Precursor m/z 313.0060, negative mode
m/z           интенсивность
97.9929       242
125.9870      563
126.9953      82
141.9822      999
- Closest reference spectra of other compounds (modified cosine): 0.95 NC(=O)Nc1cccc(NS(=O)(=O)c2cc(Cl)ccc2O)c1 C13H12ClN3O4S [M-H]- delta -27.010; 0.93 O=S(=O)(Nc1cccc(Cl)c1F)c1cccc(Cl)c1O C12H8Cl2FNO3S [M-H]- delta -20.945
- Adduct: [M-H]-
- Uncharged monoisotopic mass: 314.0128
- Formulas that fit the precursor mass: C12H11ClN2O4S (+1.5 ppm), C8H12FN2O6PS (-1.6 ppm), C12H14Cl2F2OS (+7.1 ppm), C11H14ClF2O2PS (+7.7 ppm); 92 CHNOPSFCl formulas within 10 ppm
- Write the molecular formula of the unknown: C12H11ClN2O4S
- Ion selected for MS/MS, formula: C12H10ClN2O4S-
- Main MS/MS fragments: 126.9953 C6H4ClO-
- So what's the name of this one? 5-chloro-2-hydroxy-N-(1-methyl-2-oxo-1,2-dihydropyridin-3-yl)benzene-1-sulfonamide
- Structure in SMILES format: Cn1cccc(NS(=O)(=O)c2cc(Cl)ccc2O)c1=O
- Which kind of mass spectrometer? Bruker timsTOF Pro 2
- Energy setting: 60 eV
- Collision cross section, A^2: 165.9
